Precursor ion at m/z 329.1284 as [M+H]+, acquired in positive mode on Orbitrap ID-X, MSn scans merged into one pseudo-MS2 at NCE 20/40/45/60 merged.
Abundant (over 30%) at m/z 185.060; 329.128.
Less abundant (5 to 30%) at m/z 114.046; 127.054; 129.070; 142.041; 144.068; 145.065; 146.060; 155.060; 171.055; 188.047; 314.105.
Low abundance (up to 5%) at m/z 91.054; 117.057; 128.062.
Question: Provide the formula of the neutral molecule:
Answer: C21H16N2O2
Question: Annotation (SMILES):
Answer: COc1cc2ccccc2cc1C(=O)Nc1cccc2ncccc12
